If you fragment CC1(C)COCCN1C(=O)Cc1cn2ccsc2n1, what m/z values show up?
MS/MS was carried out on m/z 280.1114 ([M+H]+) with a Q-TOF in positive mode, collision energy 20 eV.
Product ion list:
# HIGH (30-100%)
208.0544, 280.1117
# MID (5-30%)
137.0175, 165.0123, 262.1016, 116.1075
